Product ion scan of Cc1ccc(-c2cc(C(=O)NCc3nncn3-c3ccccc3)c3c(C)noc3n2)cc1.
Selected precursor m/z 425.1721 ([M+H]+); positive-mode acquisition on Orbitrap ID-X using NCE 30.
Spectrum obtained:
<pre>
{131.0603, 15}
{146.0713, 7} "C8H8N3+"
{158.0712, 100} "C9H8N3+"
{189.1137, 3}
{223.0869, 8} "C14H11N2O+"
{251.0819, 25} "C15H11N2O2+"
{280.1087, 21} "C16H14N3O2+"
{394.1304, 9} "C23H16N5O2+"
{396.1463, 3}
{425.1718, 5} "C24H21N6O2+"
</pre>
